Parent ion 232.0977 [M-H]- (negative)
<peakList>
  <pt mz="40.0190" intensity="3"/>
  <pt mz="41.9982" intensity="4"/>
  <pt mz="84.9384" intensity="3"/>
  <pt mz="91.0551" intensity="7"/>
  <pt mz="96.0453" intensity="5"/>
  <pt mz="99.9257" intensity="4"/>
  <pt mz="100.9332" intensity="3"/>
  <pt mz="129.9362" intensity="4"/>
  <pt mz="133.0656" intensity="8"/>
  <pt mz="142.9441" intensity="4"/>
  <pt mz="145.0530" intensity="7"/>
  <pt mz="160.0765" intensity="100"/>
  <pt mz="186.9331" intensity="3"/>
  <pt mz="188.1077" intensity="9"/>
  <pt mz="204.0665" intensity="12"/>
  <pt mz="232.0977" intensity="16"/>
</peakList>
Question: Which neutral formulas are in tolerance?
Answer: C13H15NO3 (-0.9 ppm), C7H16N5O2P (+3.5 ppm), C6H15N7OS (-3.9 ppm), C8H15F4NO2 (+4.7 ppm); 6 CHNOPSFCl formulas within 5 ppm
Question: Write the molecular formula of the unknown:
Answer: C13H15NO3
Question: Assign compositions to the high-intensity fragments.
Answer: 204.0665 C11H10NO3-; 188.1077 C12H14NO-; 160.0765 C10H10NO-; 145.0530 C9H7NO-; 96.0453 C5H6NO-; 91.0551 C7H7-; 41.9982 CNO-
Question: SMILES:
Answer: Cc1cccc(C(=O)NC2(C(=O)O)CCC2)c1
Question: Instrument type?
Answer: Orbitrap ID-X
Question: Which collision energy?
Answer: NCE 30
